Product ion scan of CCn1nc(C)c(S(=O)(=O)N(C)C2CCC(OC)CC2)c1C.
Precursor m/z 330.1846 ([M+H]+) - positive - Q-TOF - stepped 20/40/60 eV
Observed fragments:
strong (>30%): 330.185 [C15H28N3O3S+] 298.159 [C14H24N3O2S+] 218.096 [C8H16N3O2S+] 187.054
medium (5-30%): 190.064 [C6H12N3O2S+] 189.052 159.023 141.012 [C5H5N2OS+] 139.087 125.108 [C7H13N2+] 124.100 [C7H12N2+] 109.077 [C6H9N2+] 97.077 [C5H9N2+] 96.069 [C5H8N2+] 95.061 [C5H7N2+] 81.070 [C6H9+]
weak (<5%): 169.043 [C7H9N2OS+] 123.092 [C7H11N2+] 111.056 70.065 [C4H8N+]
Collision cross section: 180.4
